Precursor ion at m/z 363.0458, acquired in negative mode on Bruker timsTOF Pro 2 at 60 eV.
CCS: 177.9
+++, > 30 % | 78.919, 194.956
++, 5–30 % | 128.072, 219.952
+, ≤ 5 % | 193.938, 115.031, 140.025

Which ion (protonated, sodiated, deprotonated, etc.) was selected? [M-H]-. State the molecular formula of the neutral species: C15H17BrN4O2. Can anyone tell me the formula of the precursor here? C15H16BrN4O2-. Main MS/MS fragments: 219.952 C8H3BrN3-, 194.956 C7H4BrN2-, 115.031 C7H3N2-, 78.919 Br-. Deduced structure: CNC(=O)C1CCCCN1C(=O)c1n[nH]c2ccc(Br)cc12.
